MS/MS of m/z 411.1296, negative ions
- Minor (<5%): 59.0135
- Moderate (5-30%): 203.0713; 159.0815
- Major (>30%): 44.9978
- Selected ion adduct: [M+HCOO]-
- So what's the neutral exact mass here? 366.1315
- Determine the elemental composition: C18H22O8
- Formula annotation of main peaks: 203.0713 C12H11O3-, 159.0815 C11H11O-, 44.9978 CHO2-
- Write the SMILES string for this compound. C=C(C)C1Cc2cc(C(=O)OC3OC(CO)C(O)C(O)C3O)ccc2O1
- Instrument: Orbitrap ID-X
- Which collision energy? NCE 60
